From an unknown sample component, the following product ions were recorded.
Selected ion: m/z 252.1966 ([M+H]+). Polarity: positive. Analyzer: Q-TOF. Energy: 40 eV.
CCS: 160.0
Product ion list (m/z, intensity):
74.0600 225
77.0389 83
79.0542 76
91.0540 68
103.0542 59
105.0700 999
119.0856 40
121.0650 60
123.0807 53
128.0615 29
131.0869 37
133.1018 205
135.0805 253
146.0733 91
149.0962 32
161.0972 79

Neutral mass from [M+H]+: 252.1966 - 1.0073 = 251.1893 Da.
Candidates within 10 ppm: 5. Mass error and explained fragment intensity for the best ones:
C15H25NO2 +3.2 ppm, 88%
C10H26ClN5 +6.6 ppm, 18%
C8H22FN7O +9.3 ppm, 33%
Formula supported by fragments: C15H25NO2, +3.2 ppm, RDBE 4.
Taking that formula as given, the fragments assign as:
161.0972 C11H13O+, loss of C4H13NO
146.0733 C10H10O+, loss of C5H16NO
135.0805 C9H11O+, loss of C6H15NO
133.1018 C10H13+, loss of C5H13NO2
105.0700 C8H9+, loss of C7H17NO2
91.0540 C7H7+, loss of C8H19NO2
79.0542 C6H7+, loss of C9H19NO2
77.0389 C6H5+, loss of C9H21NO2; phenyl
74.0600 C3H8NO+, loss of C12H18O
Bond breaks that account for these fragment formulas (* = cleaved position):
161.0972 *CC(*)COc1c(C)cccc1C
146.0733 *C(*)COc1c(C)cccc1C
135.0805 *COc1c(C)cccc1C
105.0700 *c1c(C)cccc1C
Pretty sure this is Cc1cccc(C)c1OCC(O)CNC(C)(C)C - formula checks out as C15H25NO2.
